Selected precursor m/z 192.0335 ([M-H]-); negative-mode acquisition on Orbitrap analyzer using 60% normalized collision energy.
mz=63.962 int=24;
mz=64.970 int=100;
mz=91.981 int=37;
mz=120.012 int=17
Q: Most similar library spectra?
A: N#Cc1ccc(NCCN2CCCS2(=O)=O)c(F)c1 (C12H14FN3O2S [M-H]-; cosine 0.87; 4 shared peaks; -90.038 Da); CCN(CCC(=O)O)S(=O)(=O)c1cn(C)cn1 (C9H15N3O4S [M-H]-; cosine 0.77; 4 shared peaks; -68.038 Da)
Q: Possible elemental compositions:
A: C9H8ClN3 (+0.5 ppm), C6H11NO4S (-0.5 ppm), C7H4FN5O (+4.1 ppm), C5H9FN3O2P (-4.5 ppm)
Q: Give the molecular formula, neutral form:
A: C6H11NO4S
Q: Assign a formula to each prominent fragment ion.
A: 91.981 CH2NO2S-; 64.970 HO2S-; 63.962 O2S-
Q: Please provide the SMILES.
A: O=C(O)CCN1CCCS1(=O)=O
